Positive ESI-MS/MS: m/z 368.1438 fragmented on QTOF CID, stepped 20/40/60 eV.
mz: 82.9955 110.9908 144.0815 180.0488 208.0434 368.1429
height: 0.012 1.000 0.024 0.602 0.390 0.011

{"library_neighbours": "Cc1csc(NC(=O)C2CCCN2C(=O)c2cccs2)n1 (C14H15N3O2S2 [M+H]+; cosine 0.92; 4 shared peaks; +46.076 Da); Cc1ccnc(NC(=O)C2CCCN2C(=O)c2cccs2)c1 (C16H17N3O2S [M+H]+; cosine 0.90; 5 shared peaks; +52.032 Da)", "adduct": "[M+H]+", "formula": "C20H21N3O2S", "fragments": "208.0434 C10H10NO2S+, 180.0488 C9H10NOS+, 110.9908 C5H3OS+", "groups": "amide; benzene ring; indole; pyrrolidine; thiophene", "smiles": "O=C(NCCc1c[nH]c2ccccc12)C1CCCN1C(=O)c1cccs1"}
